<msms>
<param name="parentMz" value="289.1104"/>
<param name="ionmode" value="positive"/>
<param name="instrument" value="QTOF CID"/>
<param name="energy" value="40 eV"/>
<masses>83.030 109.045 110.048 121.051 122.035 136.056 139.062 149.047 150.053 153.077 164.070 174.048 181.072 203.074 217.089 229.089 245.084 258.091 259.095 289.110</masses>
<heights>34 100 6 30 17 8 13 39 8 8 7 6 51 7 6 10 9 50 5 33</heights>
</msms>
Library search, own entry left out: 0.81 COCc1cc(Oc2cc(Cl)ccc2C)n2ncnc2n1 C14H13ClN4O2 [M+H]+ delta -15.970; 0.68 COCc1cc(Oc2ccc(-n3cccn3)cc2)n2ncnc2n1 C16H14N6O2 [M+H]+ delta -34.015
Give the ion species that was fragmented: [M+H]+
Which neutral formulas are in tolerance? C13H20O5S (-0.1 ppm), C14H13FN4O2 (+3.0 ppm), C13H18ClFN2O2 (-3.3 ppm), C10H19ClF2N2O3 (-7.3 ppm); 39 CHNOPSFCl formulas within 10 ppm
Formula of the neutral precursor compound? C14H13FN4O2
Main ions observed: 258.091 C13H11FN4O+, 245.084 C12H10FN4O+, 229.089 C12H10FN4+, 181.072 C7H9N4O2+, 139.062 C5H7N4O+, 121.051 C5H5N4+, 109.045 C7H6F+, 83.030 C5H4F+
What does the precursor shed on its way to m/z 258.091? CH3O
Name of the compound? 7-(5-fluoro-2-methylphenoxy)-5-(methoxymethyl)-[1,2,4]triazolo[1,5-a]pyrimidine
Structure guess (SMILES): COCc1cc(Oc2cc(F)ccc2C)n2ncnc2n1
